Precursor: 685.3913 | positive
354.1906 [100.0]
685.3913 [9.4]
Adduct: [2M+Na]+
Formula: C17H25N5O2
Fragments: 354.1906 C17H25N5NaO2+
Instrument: Bruker timsTOF Pro 2
Collision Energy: 20 eV
Ccs: 257.6
